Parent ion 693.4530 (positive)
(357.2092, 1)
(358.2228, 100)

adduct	[2M+Na]+
formula	C17H29N5O2
instrument	Bruker timsTOF Pro 2
collision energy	40 eV
ccs	254.0
